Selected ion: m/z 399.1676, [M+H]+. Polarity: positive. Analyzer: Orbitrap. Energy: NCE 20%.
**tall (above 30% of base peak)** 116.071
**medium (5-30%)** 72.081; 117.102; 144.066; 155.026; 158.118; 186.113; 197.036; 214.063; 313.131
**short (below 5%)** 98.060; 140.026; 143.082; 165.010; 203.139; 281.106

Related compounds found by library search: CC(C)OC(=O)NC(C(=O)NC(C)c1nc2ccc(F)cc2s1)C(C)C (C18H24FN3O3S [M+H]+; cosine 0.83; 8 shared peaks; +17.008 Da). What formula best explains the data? C19H27ClN2O5. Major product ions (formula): 214.063 C10H13ClNO2+, 155.026 C8H8ClO+, 116.071 C5H10NO2+. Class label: Organic acids and derivatives > Peptidomimetics > Hybrid peptides. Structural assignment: c1(C(CC(=O)OC)NC(=O)C(NC(=O)OC(C)C)C(C)C)ccc(Cl)cc1. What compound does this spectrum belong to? (S,S)-Valifenalate.
